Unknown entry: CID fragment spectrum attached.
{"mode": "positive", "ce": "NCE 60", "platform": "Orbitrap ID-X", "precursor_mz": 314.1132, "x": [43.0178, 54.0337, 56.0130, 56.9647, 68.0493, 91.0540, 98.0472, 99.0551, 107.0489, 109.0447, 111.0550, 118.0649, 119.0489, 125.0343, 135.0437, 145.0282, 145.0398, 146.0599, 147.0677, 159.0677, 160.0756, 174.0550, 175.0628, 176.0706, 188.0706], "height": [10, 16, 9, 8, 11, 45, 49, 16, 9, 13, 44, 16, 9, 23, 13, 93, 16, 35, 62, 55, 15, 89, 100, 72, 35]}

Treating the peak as [M+H]+ leaves a neutral of 314.1132 - 1.0073 = 313.1059 Da.
Got 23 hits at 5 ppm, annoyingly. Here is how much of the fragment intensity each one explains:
C16H15N3O4 -1.1 ppm, 98%
C9H12FN9O3 +3.9 ppm, 99%
C13H16FN3O5 -4.7 ppm, 99%
Result: C16H15N3O4 (-1.1 ppm, RDBE 11). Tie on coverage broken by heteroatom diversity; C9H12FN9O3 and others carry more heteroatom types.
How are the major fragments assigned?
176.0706 C10H10NO2+, loss of C6H6N2O2
175.0628 C10H9NO2+, loss of C6H7N2O2
174.0550 C10H8NO2+, loss of C6H8N2O2
147.0677 C9H9NO+, loss of C7H7N2O3
145.0282 C9H5O2+, loss of C7H11N3O2
Fragment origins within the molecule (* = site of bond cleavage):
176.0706 *Oc1cccc2c(=O)n(C)ccc12
175.0628 *Oc1cccc2c(=O)n(C)ccc12
174.0550 *Oc1cccc2c(=O)n(C)ccc12
Note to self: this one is Cc1cc(NC(=O)COc2cccc3c(=O)n(C)ccc23)no1, C16H15N3O4.
